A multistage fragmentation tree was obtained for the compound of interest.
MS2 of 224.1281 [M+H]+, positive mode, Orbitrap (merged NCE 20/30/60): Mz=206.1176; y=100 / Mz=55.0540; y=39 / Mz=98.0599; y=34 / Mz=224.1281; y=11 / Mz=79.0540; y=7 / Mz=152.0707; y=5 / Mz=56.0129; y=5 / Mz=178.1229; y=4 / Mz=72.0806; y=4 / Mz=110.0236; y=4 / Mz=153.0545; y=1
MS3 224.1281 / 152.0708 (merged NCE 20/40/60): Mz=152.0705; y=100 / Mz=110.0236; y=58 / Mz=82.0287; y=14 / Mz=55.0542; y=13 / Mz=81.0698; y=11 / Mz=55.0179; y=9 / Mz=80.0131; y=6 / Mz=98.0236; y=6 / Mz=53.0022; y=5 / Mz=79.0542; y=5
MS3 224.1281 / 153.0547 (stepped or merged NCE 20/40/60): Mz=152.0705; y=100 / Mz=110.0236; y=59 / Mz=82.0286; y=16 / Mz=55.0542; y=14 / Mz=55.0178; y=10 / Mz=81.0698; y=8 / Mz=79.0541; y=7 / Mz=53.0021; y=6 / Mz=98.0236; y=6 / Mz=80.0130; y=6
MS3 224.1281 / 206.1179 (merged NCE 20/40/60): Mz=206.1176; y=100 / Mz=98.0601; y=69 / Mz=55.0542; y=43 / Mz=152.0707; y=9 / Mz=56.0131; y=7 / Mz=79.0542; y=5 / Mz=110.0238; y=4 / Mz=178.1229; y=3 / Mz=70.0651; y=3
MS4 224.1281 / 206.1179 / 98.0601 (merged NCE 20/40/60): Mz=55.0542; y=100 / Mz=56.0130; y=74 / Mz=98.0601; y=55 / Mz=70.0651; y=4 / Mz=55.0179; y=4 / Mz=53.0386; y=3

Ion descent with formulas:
C12H18NO3+, minus C4H8O gives C8H10NO2+
C12H18NO3+, minus C4H9N gives C8H9O3+
C12H18NO3+, minus H2O gives C12H16NO2+, minus C7H8O gives C5H8NO+
{"formula": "C12H17NO3", "smiles": "O=C(O)C1CC=CCC1C(=O)N1CCCC1"}
